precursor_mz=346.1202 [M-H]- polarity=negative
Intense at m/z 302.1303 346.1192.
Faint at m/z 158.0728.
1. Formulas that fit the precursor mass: C20H17N3O3 (+1.4 ppm), C14H19F2N3O5 (-5.2 ppm), C9H25N5O5S2 (-6.4 ppm); 75 CHNOPSFCl formulas within 10 ppm
2. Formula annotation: C20H17N3O3
3. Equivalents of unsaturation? 14
4. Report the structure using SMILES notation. CC1(C(=O)Nc2ccnn2-c2ccccc2)Cc2ccccc2C(=O)O1
5. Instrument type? Bruker timsTOF Pro 2
6. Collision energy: 20 eV
7. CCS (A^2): 177.9
